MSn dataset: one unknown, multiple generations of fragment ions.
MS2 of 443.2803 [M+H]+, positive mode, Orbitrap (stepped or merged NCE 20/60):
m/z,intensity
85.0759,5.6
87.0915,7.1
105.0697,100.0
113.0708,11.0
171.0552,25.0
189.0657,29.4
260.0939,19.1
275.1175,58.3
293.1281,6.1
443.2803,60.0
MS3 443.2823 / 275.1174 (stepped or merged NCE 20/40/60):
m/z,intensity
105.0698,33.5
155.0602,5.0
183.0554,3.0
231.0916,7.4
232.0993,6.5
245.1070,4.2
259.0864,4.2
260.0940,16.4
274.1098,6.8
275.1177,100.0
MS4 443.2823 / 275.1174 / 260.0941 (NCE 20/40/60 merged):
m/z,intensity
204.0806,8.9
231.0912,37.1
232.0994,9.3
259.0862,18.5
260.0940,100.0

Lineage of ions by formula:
C28H35N4O+, minus C10H20N2 gives C18H15N2O+, minus CH3 gives C17H12N2O+
Assigned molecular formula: C28H34N4O
Proposed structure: Cc1ccc(Cn2cc(-c3ccncc3)cc2C(=O)N2CCN(C3CCCCC3)CC2)cc1
Identified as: 1-CYCLOHEXYL-4-{1-[(4-METHYLPHENYL)METHYL]-4-(PYRIDIN-4-YL)-1H-PYRROLE-2-CARBONYL}PIPERAZINE
